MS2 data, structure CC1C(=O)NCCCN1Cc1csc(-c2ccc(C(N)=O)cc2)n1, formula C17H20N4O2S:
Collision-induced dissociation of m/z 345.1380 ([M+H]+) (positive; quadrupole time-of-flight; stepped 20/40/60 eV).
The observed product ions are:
	217.0442 ... 1000 [C11H9N2OS+]
	317.1437 ... 408 [C16H21N4OS+]
	260.0855 ... 331 [C13H14N3OS+]
	246.0701 ... 143 [C12H12N3OS+]
	274.1017 ... 132 [C14H16N3OS+]
	345.1390 ... 121 [C17H21N4O2S+]
	147.0559 ... 112
	84.0820 ... 45 [C5H10N+]
	70.9962 ... 40
	234.0707 ... 31 [C11H12N3OS+]
Collision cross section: 183.5
